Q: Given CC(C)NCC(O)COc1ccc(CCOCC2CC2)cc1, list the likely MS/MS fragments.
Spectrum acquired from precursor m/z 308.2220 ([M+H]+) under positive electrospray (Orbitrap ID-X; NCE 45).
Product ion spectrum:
m=72.080 i=1.00 (C4H10N+); m=55.054 i=0.95 (C4H7+); m=56.049 i=0.90 (C3H6N+); m=74.060 i=0.88 (C3H8NO+); m=116.107 i=0.74 (C6H14NO+); m=98.096 i=0.65 (C6H12N+); m=121.065 i=0.48 (C8H9O+); m=133.064 i=0.26 (C9H9O+); m=159.080 i=0.25 (C11H11O+); m=58.065 i=0.20 (C3H8N+); m=177.091 i=0.16 (C11H13O2+); m=161.096 i=0.15 (C11H13O+); m=105.070 i=0.13 (C8H9+); m=84.080 i=0.11 (C5H10N+); m=91.054 i=0.11 (C7H7+)
